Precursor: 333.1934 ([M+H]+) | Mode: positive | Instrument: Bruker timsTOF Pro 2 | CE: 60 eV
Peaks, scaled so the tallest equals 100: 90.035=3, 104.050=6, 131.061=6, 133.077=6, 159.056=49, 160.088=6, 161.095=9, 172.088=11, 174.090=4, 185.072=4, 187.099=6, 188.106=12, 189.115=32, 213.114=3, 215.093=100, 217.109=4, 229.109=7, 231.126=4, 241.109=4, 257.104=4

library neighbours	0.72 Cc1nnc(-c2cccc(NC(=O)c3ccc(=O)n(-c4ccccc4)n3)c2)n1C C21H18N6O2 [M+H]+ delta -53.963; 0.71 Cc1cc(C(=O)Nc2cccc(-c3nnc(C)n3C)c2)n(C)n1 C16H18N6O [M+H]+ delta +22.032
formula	C17H24N4O3
smiles	CCOC(CC(=O)Nc1cccc(-c2nnc(C)n2C)c1)OCC
